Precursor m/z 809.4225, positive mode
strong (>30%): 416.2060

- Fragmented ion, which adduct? [2M+Na]+
- Provide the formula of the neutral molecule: C22H27N5O2
- Instrument: Bruker timsTOF Pro 2
- Collision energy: 40 eV
- Collision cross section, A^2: 269.5
